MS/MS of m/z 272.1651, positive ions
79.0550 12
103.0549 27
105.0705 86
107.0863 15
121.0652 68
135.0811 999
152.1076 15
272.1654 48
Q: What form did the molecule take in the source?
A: [M+H]+
Q: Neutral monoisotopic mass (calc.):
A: 271.1572
Q: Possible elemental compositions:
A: C12H24F3NS (-1.2 ppm), C17H21NO2 (+2.2 ppm), C11H23F2NO4 (-6.2 ppm), C12H21F4NO (+7.0 ppm); 12 CHNOPSFCl formulas within 10 ppm
Q: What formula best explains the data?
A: C17H21NO2
Q: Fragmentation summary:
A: 135.0811 C9H11O+, 121.0652 C8H9O+, 105.0705 C8H9+
Q: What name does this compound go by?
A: 2-{[(3-methoxy-2-methylphenyl)methyl]amino}-2-phenylethan-1-ol
Q: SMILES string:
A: COc1cccc(CNC(CO)c2ccccc2)c1C
Q: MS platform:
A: Bruker timsTOF Pro 2
Q: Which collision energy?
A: 20 eV
Q: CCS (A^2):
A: 167.0
